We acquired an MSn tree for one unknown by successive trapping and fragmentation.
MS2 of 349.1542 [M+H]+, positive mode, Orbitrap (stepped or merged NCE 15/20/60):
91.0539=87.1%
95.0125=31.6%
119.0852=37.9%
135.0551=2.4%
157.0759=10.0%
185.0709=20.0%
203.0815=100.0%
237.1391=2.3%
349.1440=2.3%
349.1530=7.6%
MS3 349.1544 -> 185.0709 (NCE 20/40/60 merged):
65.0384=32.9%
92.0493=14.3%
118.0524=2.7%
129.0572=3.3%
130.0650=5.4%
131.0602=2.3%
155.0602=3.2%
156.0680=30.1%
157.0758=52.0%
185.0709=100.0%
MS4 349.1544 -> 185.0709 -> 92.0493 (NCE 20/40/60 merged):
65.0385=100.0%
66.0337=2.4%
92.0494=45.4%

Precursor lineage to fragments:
C21H21N2O3+ -(C10H12O2)-> C11H9N2O+ -(C5H3NO)-> C6H6N+
Empirical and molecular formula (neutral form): C21H20N2O3. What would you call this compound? N-{2-[(2-phenylbutanoyl)amino]phenyl}-2-furamide. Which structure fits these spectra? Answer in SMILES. CCC(C(=O)Nc1ccccc1NC(=O)c1ccco1)c1ccccc1.
